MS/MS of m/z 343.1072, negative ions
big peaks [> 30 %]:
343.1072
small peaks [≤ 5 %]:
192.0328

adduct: [M-H]-
formula: C16H17ClN6O
fragments: 192.0328 C9H7ClN3-
smiles: [nH]1nc(-c2ccc(Cl)cc2)nc1CCNC(=O)c1cn(C)nc1C
instrument: Orbitrap ID-X
collision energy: NCE 20
